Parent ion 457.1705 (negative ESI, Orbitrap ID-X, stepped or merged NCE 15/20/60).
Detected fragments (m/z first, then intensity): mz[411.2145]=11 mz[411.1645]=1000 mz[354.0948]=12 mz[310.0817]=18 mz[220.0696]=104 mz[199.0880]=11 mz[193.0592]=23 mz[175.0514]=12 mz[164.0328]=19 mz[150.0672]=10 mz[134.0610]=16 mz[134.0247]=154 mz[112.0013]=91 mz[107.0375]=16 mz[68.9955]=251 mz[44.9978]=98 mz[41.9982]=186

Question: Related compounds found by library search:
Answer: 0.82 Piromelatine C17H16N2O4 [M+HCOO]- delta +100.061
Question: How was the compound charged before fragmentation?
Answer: [M+HCOO]-
Question: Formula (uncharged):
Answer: C19H23F3N4O3
Question: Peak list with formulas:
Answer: 411.1645 C19H22F3N4O3-; 134.0247 C7H4NO2-; 68.9955 CF3-; 41.9982 CNO-
Question: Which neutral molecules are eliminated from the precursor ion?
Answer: CH2O2 (formic acid from the adduct) to 411.1645
Question: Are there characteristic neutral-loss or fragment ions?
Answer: 41.9982 = cyanate
Question: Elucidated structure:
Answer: o1c(C2CCN(C(=O)Nc3ccc(OCCCC)cc3)CC2)nnc1C(F)(F)F
